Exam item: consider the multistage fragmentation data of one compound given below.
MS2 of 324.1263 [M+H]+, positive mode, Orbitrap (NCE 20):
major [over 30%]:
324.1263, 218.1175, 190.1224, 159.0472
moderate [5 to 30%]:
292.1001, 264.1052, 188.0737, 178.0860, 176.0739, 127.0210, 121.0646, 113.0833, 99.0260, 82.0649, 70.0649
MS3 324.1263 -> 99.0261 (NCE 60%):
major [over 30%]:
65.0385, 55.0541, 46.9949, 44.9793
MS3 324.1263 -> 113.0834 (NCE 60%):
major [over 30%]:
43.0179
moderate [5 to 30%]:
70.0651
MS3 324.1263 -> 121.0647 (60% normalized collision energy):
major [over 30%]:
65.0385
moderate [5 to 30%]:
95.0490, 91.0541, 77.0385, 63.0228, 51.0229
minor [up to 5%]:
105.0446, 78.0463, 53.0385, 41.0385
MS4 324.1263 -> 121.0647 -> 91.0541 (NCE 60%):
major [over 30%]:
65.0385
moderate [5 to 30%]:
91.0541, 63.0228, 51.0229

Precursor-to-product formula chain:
C16H22NO4S+ -(C11H15NO4)-> C5H7S+
C16H22NO4S+ -(C10H11O3S)-> C6H11NO+
C16H22NO4S+ -(C8H13NO3S)-> C8H9O+ -(CH2O)-> C7H7+
1. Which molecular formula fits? C16H21NO4S
2. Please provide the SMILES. COC(=O)CSC1CCN(C(=O)COc2ccc(C)cc2)C1
